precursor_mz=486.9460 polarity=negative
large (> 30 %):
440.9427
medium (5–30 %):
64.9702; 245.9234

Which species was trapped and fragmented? [M+HCOO]-
What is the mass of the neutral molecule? 441.9479
Anyone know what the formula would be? C16H15BrN2O2S3
What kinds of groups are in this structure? sulfonamide, benzene ring, thiophene, thiazole, aryl bromide
Which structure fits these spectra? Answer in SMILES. Cc1nc(-c2cc(S(=O)(=O)NCc3ccc(Br)cc3)c(C)s2)cs1
Instrument: Orbitrap ID-X
Which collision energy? 20% (normalized)
